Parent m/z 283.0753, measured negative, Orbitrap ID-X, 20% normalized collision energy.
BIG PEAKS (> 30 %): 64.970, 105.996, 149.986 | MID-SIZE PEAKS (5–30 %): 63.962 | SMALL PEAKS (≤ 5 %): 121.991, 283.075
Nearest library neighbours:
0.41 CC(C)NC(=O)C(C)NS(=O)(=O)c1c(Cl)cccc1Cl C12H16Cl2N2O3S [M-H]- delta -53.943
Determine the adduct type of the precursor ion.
[M-H]-
Which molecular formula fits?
C12H16N2O4S
Which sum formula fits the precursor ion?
C12H15N2O4S-
Structure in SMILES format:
CC(NS(=O)(=O)N1CCc2ccccc2C1)C(=O)O
